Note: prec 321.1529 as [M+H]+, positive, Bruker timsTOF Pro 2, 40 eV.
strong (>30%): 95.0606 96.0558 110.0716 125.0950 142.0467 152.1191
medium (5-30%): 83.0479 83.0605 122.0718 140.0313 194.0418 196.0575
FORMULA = C16H18F2N4O
SMILES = c1c(NC2CCN(c3c(F)cccc3F)C2=O)cnn1CCC
